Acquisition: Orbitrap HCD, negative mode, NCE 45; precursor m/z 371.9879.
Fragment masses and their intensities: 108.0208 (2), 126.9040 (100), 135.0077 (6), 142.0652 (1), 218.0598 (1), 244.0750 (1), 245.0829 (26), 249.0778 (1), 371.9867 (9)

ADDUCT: [M-H]-
FORMULA: C17H12INO
SMILES: O=C(c1ccc(I)cc1)c1c[nH]cc1-c1ccccc1
